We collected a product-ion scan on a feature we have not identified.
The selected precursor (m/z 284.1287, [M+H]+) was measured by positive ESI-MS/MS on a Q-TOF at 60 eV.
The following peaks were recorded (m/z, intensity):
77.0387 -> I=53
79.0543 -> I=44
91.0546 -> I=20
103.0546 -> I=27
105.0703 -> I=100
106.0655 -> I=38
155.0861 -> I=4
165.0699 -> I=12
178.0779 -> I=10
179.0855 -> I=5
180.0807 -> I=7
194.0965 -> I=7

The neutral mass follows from [M+H]+ as 284.1287 - 1.0073 = 283.1214 Da.
Considering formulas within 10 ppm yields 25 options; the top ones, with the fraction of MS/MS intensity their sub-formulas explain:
C10H17N7OS -0.4 ppm, 99%
C17H17NO3 +2.0 ppm, 100%
C11H18N5O2P +5.7 ppm, 100%
C15H14FN5 -6.7 ppm, 100%
C10H14FN7O2 +7.5 ppm, 100%
Fragment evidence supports C17H17NO3 and C15H14FN5 equally; accepted formula C17H17NO3 at +2.0 ppm with RDBE 10.
Interpretation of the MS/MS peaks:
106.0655 C7H8N+, loss of C10H10O3
105.0703 C8H9+, loss of C9H9NO3
103.0546 C8H7+, loss of C9H11NO3
79.0543 C6H7+, loss of C11H11NO3
77.0387 C6H5+, loss of C11H13NO3; phenyl
Which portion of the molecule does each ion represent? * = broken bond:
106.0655 *Cc1cccc(N*)c1
105.0703 *Cc1ccc(C)cc1
103.0546 *Cc1ccc(C)cc1
The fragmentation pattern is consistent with Cc1ccc(CC(=O)Nc2cccc(CC(=O)O)c2)cc1, formula C17H17NO3.
